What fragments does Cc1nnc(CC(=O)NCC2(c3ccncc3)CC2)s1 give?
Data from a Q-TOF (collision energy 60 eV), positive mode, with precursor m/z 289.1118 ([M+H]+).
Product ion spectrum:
mz,intensity,formula
77.039,24,
79.041,6,C5H5N+
89.039,17,C7H5+
90.047,22,C7H6+
91.055,7,
93.058,7,C6H7N+
103.055,15,C8H7+
104.050,78,C7H6N+
105.058,9,C7H7N+
113.017,9,C4H5N2S+
115.055,7,C9H7+
117.058,100,C8H7N+
118.066,70,C8H8N+
130.065,61,C9H8N+
132.081,94,C9H10N+
141.012,13,C5H5N2OS+
CCS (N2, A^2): 163.1
